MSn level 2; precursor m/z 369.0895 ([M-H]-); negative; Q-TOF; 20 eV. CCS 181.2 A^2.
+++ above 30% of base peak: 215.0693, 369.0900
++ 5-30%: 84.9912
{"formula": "C17H17F3N2O2S", "groups": "amide; benzene ring; thiazole; trifluoromethyl", "smiles": "CC(NC(=O)C1(c2cccc(OC(F)(F)F)c2)CCC1)c1nccs1"}
